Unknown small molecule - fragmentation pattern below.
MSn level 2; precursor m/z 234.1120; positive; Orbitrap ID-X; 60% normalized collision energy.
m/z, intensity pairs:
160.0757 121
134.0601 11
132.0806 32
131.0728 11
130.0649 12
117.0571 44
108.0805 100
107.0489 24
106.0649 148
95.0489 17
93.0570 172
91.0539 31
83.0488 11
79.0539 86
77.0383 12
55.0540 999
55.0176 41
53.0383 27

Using [M+H]+, the arithmetic 234.1120 - 1.0073 gives 233.1047 Da for M.
Filtering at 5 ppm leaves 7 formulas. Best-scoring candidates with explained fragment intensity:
C11H17F2NS -1.1 ppm, 83%
C8H16ClN5O +1.7 ppm, 83%
C13H15NO3 -2.0 ppm, 100%
C7H16N5O2P +2.4 ppm, 100%
C6H12FN7O2 +4.6 ppm, 93%
Coverage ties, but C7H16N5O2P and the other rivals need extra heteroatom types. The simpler C13H15NO3 is right (-2.0 ppm; RDBE 7).
Annotated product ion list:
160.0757 C10H10NO+, loss of C3H6O2
108.0805 C7H10N+, loss of C6H6O3
106.0649 C7H8N+, loss of C6H8O3
93.0570 C6H7N+, loss of C7H9O3
55.0540 C4H7+, loss of C9H9NO3
Each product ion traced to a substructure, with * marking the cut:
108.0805 *Nc1ccc(C)c(*)c1
106.0649 *Nc1ccc(C)c(*)c1
55.0540 *C1CCC1
Taken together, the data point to Cc1ccc(NC(=O)C2CCC2)cc1C(=O)O (C13H15NO3).
